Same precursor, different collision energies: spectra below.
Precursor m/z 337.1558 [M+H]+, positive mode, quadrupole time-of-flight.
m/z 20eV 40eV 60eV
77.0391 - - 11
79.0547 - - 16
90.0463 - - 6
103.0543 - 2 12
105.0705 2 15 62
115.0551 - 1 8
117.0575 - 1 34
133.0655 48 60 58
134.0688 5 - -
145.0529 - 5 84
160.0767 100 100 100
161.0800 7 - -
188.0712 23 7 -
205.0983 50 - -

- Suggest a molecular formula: C20H20N2O3
- 2D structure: COc1ccc2[nH]cc(CC(=O)NC3CCc4c(O)cccc43)c2c1
